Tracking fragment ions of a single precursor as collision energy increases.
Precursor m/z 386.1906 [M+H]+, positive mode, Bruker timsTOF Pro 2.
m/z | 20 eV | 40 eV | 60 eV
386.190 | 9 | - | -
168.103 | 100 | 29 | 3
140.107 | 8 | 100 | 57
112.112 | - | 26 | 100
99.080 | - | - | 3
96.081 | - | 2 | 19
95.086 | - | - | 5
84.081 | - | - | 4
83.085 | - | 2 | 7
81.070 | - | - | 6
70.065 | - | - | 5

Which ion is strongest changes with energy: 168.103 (C9H14NO2+) at the low end, 112.112 (C7H14N+) at the high end.
formula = C21H27N3O2S
smiles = Cc1nc(-c2ccc(CCNC(=O)CN3CCCCCCC3=O)cc2)cs1
